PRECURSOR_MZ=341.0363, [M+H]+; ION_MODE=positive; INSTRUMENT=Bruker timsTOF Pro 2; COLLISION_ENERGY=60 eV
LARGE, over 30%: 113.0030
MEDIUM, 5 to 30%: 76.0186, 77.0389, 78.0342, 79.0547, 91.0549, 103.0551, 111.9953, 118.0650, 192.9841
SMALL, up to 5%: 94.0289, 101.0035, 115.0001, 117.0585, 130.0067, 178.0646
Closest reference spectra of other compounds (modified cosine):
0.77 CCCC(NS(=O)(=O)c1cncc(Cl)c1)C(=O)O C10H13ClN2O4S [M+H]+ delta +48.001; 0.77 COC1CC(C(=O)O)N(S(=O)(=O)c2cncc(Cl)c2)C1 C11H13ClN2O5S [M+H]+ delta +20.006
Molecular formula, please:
C14H13ClN2O4S
Which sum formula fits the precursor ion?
C14H14ClN2O4S+
What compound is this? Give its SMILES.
O=C(O)C(Cc1ccccc1)NS(=O)(=O)c1cncc(Cl)c1
